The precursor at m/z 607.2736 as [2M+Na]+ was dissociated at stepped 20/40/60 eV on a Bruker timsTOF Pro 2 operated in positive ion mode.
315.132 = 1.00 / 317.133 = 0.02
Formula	C15H20N2O4
Fragments	315.132 C15H20N2NaO4+
Rdbe	7
